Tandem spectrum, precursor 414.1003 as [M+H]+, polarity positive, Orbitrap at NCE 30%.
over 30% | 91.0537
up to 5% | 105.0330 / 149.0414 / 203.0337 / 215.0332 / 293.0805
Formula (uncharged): C21H19NO6S
Diagnostic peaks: 91.0537 = benzyl/tropylium
How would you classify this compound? Carboxylic acids and derivatives
Inferred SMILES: O=C(Cc1cc(=O)oc2cc(O)ccc12)NC(CSCc1ccccc1)C(=O)O
Q: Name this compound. EiM07-29661
